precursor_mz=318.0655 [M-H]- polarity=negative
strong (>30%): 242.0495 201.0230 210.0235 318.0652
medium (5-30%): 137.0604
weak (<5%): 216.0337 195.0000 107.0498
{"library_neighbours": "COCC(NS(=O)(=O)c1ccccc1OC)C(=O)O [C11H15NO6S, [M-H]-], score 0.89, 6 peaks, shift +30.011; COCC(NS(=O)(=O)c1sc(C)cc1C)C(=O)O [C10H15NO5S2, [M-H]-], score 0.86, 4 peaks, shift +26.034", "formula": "C12H17NO7S", "fragments": "242.0495 C10H12NO4S-, 216.0337 C8H10NO4S-, 210.0235 C9H8NO3S-, 201.0230 C8H9O4S-, 195.0000 C8H5NO3S-, 137.0604 C8H9O2-", "groups": "carboxylic acid, methoxy, sulfonamide, benzene ring", "name": "2-(2,4-dimethoxybenzenesulfonamido)-3-methoxypropanoic acid", "smiles": "COCC(NS(=O)(=O)c1ccc(OC)cc1OC)C(=O)O", "instrument": "Bruker timsTOF Pro 2", "collision_energy": "20 eV", "ccs": "169.3"}
